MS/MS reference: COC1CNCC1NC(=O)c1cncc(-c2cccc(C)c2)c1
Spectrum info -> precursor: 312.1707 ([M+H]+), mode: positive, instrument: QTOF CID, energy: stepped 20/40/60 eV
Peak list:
68.051 (41) C4H6N+ | 100.076 (25) C5H10NO+ | 115.055 (114) | 141.071 (145) | 151.055 (20) C12H7+ | 153.058 (97) C11H7N+ | 166.066 (29) C12H8N+ | 167.074 (352) C12H9N+ | 168.081 (551) C12H10N+ | 170.097 (72) C12H12N+ | 196.077 (289) C13H10NO+ | 213.103 (262) C13H13N2O+ | 280.145 (236) C17H18N3O+ | 312.171 (999) C18H22N3O2+
Ion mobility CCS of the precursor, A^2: 187.8
